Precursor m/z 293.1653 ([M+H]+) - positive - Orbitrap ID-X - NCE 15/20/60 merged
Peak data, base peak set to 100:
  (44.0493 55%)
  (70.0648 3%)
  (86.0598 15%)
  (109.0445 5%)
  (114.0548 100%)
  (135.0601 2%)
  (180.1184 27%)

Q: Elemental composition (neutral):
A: C16H21FN2O2
Q: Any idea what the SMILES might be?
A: CC(=O)N(C)CC(=O)N1CCCC1Cc1cccc(F)c1
